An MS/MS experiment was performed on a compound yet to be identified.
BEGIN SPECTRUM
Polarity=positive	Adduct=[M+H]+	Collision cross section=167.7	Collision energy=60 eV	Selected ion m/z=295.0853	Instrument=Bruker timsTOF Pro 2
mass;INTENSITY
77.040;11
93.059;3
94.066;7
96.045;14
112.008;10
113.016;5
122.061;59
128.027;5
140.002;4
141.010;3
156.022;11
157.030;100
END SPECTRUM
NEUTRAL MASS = 294.0771
PRECURSOR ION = C14H16ClN2O3+
FRAGMENTS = 157.030 C10H5O2+, 122.061 C7H8NO+, 96.045 C5H6NO+
FORMULA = C14H15ClN2O3
GROUPS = amide; methoxy; benzene ring; aryl chloride
SMILES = Clc1cc(OC)c(NC(=O)Cc2cc(C)on2)cc1C
